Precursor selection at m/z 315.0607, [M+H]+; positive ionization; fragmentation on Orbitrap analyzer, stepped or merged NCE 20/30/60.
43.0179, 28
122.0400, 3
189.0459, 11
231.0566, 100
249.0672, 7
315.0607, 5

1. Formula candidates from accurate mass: C11H14F4N2S2 (-0.1 ppm), C16H11FN2O2S (+2.9 ppm), C9H19N2O4PS2 (+3.3 ppm); 42 CHNOPSFCl formulas within 5 ppm
2. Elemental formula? C16H11FN2O2S
3. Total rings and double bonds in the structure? 12
4. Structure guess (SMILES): CC(=O)c1nn(-c2ccc(F)cc2)cc1C(=O)c1cccs1
